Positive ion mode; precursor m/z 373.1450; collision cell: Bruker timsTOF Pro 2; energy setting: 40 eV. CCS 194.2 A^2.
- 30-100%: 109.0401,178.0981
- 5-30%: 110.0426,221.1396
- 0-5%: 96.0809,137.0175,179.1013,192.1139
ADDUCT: [M+H]+
FORMULA: C17H20N6O2S
FRAGMENTS: 221.1396 C11H17N4O+, 178.0981 C9H12N3O+, 109.0401 C5H5N2O+
RDBE: 11
SMILES: Cn1cc(C(=O)NC2CCN(Cc3nc(-c4ccsc4)no3)CC2)cn1
